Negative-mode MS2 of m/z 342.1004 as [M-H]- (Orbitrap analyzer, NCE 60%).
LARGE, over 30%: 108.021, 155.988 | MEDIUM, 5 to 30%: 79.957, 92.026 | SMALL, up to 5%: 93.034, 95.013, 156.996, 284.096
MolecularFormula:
C15H21NO6S
Identify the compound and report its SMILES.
CN(CC1CCOCC1)S(=O)(=O)c1ccc(OCC(=O)O)cc1
